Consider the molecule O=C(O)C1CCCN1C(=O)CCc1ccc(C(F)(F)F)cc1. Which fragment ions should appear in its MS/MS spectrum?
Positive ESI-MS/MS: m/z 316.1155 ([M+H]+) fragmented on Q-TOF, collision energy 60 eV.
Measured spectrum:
```
173.057 <3> C9H8F3+
159.043 <9> C8H6F3+
153.052 <41>
133.046 <100>
127.036 <3>
116.070 <3> C5H10NO2+
109.046 <7>
104.063 <3>
70.066 <22> C4H8N+
```
Collision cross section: 165.9
